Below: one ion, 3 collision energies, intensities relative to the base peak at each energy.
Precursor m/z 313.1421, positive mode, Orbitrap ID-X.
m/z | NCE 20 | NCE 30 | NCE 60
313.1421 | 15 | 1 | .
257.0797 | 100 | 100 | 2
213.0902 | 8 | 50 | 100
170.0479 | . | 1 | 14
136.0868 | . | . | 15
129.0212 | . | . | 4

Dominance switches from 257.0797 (C10H14ClN4O2+) to 213.0902 (C9H14ClN4+) across the collision energy range.
1. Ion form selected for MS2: [M+H]+
2. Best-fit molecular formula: C14H21ClN4O2
3. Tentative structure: C1CN(c2cc(Cl)nc(C)n2)CCN1C(=O)OC(C)(C)C
